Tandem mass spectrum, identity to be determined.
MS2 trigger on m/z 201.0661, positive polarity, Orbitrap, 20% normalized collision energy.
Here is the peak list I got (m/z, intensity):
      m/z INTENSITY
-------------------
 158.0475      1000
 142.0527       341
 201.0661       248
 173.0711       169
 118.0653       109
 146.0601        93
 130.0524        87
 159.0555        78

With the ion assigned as [M+H-H2O]+, the free molecule has mass 201.0661 + 17.0033 = 218.0694.
Candidate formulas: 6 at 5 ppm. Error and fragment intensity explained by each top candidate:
C11H10N2O3 +1.1 ppm, 100%
C6H13F3N2OS -3.1 ppm, 0%
C8H14ClF3O +3.9 ppm, 0%
C8H11FN2O4 -4.1 ppm, 6%
C7H14F3O2P +4.8 ppm, 0%
The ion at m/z 158.0475 discriminates the candidates: C11H10N2O3 gives C9H6N2O+, while C8H11FN2O4 offers no subformula.
C11H10N2O3 (+1.1 ppm, RDBE 8) gives the best fit to the product ions.
With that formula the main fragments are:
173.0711 C10H9N2O+, loss of carbon monoxide (CO)
159.0555 C9H7N2O+, loss of C2H2O
158.0475 C9H6N2O+, loss of C2H3O
142.0527 C9H6N2+, loss of C2H3O2
130.0524 C8H6N2+, loss of C3H3O2
Final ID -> COc1ccc(-n2ccc(C(=O)O)n2)cc1 | C11H10N2O3
